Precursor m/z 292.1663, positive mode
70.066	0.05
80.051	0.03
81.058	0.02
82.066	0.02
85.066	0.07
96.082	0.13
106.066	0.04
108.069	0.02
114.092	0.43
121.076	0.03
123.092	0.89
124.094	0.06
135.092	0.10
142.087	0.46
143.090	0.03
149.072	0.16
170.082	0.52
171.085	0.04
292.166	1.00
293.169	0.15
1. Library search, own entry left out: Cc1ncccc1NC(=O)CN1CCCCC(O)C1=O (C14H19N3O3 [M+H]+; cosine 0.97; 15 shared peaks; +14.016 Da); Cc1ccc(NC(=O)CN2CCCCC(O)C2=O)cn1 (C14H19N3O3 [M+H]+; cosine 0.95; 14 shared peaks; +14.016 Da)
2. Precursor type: [M+H]+
3. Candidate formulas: C15H21N3O3 (+2.5 ppm), C13H23F2N3S (+3.3 ppm), C15H24ClF2N (+8.6 ppm); 15 CHNOPSFCl formulas within 10 ppm
4. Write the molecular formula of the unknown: C15H21N3O3
5. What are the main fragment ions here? 170.082 C8H12NO3+; 142.087 C7H12NO2+; 123.092 C7H11N2+
6. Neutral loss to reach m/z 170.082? C7H10N2
7. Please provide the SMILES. Cc1ccc(NC(=O)CN2CCCCC(O)C2=O)c(C)n1
8. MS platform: Bruker timsTOF Pro 2
9. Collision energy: stepped 20/40/60 eV
10. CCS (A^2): 171.4
